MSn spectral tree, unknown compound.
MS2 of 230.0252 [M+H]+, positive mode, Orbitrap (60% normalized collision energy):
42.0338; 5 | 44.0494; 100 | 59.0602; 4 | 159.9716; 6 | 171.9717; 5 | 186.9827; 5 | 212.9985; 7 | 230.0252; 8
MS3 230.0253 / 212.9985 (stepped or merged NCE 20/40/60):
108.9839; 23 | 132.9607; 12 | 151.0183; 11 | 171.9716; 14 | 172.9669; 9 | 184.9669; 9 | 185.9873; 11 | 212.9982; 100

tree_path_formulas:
C9H10Cl2N3+, minus H3N gives C9H7Cl2N2+
{"formula": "C9H9Cl2N3", "smiles": "Clc1cccc(Cl)c1NC1=NCCN1", "name": "clonidine"}
